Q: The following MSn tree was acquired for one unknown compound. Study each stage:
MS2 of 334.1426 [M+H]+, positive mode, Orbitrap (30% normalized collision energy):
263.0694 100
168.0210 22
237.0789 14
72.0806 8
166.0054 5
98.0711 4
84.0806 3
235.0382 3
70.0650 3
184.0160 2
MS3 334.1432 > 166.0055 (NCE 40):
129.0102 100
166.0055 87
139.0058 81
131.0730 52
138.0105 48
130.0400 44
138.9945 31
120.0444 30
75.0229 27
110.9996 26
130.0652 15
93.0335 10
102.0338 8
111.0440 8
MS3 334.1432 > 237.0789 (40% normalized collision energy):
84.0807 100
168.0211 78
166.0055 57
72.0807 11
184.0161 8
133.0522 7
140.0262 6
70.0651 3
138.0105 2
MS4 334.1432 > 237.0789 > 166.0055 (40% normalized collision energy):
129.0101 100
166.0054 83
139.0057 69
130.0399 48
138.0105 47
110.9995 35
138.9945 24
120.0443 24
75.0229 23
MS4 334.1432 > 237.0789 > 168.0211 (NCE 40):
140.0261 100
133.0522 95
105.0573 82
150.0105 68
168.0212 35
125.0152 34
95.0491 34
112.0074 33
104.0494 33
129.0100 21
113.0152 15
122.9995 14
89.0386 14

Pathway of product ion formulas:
C16H21ClN5O+ -(C8H16N4)-> C8H5ClNO+
C16H21ClN5O+ -(C4H7N3)-> C12H14ClN2O+ -(C4H9N)-> C8H5ClNO+
C16H21ClN5O+ -(C4H7N3)-> C12H14ClN2O+ -(C4H7N)-> C8H7ClNO+
{"formula": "C16H20ClN5O", "smiles": "CCn1ncnc1CNc1ccc(Cl)cc1C(=O)N1CCCC1"}
